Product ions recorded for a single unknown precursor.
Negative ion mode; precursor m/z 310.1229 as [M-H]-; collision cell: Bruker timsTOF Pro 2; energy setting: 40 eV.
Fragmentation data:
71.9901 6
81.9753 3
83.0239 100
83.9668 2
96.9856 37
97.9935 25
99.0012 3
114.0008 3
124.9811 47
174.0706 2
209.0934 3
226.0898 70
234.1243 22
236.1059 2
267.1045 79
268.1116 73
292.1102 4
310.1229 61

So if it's [M-H]-, the molecule itself is 310.1229 + 1.0073 = 311.1302 Da.
Note: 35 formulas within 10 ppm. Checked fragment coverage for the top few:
C14H21N3O3S -0.6 ppm, 100%
C8H22N7O2PS +2.7 ppm, 100%
C12H20F3N3OS +7.3 ppm, 100%
C10H23ClN5O2P +7.7 ppm, 97%
C10H17N9OS +8.0 ppm, 100%
Coverage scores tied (C14H21N3O3S, C10H17N9OS); formula set to C14H21N3O3S (-0.6 ppm, RDBE 6).
The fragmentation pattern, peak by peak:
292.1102 C14H18N3O2S-, loss of water (H2O)
268.1116 C12H18N3O2S-, loss of ketene (C2H2O)
124.9811 C4HN2OS-, loss of C10H19NO2
96.9856 C3HN2S-, loss of C11H19NO3
Cleavage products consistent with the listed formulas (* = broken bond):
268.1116 *Nc1nc(C(=O)N2CCCCC(COC)C2)cs1
96.9856 *Nc1nc(*)cs1
Output: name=N-{4-[3-(methoxymethyl)azepane-1-carbonyl]-1,3-thiazol-2-yl}acetamide; formula=C14H21N3O3S; smiles=COCC1CCCCN(C(=O)c2csc(NC(C)=O)n2)C1
